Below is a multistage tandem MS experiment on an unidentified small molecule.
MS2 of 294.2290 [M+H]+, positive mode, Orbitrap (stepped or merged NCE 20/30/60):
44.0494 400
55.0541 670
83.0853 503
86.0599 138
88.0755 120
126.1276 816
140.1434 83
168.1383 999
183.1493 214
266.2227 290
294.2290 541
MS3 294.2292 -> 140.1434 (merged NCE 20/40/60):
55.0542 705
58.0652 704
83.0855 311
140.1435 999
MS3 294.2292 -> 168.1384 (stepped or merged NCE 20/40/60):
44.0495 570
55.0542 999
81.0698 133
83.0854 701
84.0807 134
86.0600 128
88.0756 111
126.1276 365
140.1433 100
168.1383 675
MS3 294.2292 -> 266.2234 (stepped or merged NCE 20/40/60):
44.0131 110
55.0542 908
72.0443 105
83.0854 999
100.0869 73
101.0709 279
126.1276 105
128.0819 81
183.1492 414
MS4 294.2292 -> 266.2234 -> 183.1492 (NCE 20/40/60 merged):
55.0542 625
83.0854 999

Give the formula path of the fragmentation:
C15H28N5O+ -(C6H10N4O)-> C9H18N+
C15H28N5O+ -(C5H10N4)-> C10H18NO+
C15H28N5O+ -(N2)-> C15H28N3O+
Formula: C15H27N5O
Smiles: n1nnc(C(C)(C)C)n1CC(=O)N(CC)C1CCCCC1
